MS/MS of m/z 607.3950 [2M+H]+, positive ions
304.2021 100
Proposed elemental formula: C17H25N3O2. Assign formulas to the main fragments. 304.2021 C17H26N3O2+. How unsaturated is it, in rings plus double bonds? 7. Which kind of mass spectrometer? Bruker timsTOF Pro 2. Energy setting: 20 eV. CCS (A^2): 254.0.
